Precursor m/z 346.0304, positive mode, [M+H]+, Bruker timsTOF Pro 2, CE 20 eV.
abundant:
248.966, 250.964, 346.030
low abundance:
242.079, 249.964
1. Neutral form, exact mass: 345.0225
2. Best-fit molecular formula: C14H12BrN5O
3. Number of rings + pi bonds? 11
4. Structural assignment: Cn1nccc1NC(=O)c1cn(-c2ccc(Br)cc2)cn1
5. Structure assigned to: 1-(4-bromophenyl)-N-(1-methyl-1H-pyrazol-5-yl)-1H-imidazole-4-carboxamide
